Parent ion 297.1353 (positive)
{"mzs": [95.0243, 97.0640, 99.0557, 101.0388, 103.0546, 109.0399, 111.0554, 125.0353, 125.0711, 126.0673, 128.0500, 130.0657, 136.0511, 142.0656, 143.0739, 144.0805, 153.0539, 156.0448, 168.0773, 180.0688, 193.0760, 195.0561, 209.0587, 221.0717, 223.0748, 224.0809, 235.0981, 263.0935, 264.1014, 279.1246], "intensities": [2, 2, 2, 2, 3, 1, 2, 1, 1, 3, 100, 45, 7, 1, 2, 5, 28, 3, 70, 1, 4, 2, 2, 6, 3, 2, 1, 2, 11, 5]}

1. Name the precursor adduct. [M+H]+
2. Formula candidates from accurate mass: C11H19F3N4S (-0.8 ppm), C16H16N4O2 (+2.4 ppm), C13H20ClF3N2 (+4.4 ppm), C12H24O6S (-4.5 ppm); 29 CHNOPSFCl formulas within 10 ppm
3. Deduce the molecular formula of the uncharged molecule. C16H16N4O2
4. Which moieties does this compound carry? amide; methoxy; benzene ring; pyridine; pyrazole
5. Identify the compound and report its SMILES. COc1c(NC(=O)c2nccc3ccccc23)c(C)nn1C
6. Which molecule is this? N-(5-methoxy-1,3-dimethyl-1H-pyrazol-4-yl)isoquinoline-1-carboxamide
7. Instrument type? Bruker timsTOF Pro 2
8. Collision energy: 40 eV
9. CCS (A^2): 172.2
